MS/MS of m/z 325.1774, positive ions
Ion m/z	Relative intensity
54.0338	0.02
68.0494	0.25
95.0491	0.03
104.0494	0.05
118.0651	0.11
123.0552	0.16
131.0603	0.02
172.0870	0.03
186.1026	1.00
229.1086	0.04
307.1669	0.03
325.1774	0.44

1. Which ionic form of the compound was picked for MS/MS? [M+H]+
2. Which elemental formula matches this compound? C17H20N6O
3. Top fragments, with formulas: 229.1086 C12H13N4O+, 186.1026 C11H12N3+, 123.0552 C6H7N2O+
4. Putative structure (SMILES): Cc1cc(C(=O)NCCc2nnc(-c3ccccc3)n2C)n(C)n1
5. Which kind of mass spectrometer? Orbitrap ID-X, MSn scans merged into one pseudo-MS2
6. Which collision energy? stepped or merged NCE 20/30/40/60
